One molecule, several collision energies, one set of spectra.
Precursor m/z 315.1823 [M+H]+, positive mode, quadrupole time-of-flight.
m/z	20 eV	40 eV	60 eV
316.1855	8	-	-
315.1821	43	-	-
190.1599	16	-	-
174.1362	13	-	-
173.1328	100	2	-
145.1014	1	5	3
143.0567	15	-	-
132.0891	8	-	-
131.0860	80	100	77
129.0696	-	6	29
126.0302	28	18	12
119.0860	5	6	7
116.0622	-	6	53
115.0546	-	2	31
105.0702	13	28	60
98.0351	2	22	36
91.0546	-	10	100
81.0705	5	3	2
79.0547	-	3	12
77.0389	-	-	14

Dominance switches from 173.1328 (C13H17+) to 91.0546 (C7H7+) across the collision energy range.
- Fragment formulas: 190.1599 C13H20N+, 173.1328 C13H17+, 143.0567 C4H7N4O2+, 131.0860 C10H11+, 129.0696 C10H9+, 126.0302 C4H4N3O2+, 116.0622 C9H8+, 115.0546 C9H7+
- what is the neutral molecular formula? C17H22N4O2
- Annotated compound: 4-{2-[2-ethyl-3-(4-methylphenyl)pyrrolidin-1-yl]-2-oxoethyl}-4,5-dihydro-1H-1,2,4-triazol-5-one
- SMILES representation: CCC1C(c2ccc(C)cc2)CCN1C(=O)Cn1cn[nH]c1=O
